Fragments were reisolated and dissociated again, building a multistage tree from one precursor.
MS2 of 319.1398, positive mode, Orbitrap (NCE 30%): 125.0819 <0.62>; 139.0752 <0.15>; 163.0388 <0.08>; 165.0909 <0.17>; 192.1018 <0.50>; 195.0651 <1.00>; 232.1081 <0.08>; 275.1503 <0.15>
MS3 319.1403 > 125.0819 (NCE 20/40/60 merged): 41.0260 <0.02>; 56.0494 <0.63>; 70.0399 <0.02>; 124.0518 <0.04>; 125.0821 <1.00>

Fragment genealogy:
C15H19N4O4+ -(C10H10O4)-> C5H9N4+
adduct: [M+H]+
formula: C15H18N4O4
smiles: COc1cc(OC)cc(C(C(=O)O)N2CCn3ncnc3C2)c1
